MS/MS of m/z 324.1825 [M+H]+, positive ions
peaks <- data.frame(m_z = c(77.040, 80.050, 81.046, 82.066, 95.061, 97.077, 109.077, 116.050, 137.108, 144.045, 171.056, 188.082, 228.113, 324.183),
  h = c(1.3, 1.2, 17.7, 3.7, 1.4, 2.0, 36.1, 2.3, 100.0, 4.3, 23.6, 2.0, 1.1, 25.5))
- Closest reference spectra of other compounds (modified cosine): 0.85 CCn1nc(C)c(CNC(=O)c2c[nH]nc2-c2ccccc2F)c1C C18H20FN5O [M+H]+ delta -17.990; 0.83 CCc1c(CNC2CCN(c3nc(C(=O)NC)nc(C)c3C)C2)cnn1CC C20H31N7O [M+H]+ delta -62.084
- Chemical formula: C18H21N5O
- Ion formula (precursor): C18H22N5O+
- Please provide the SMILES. CCC(NC(=O)c1c[nH]nc1-c1ccccc1)c1cnn(CC)c1
- MS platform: Bruker timsTOF Pro 2
- Which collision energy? stepped 20/40/60 eV
- CCS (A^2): 184.3
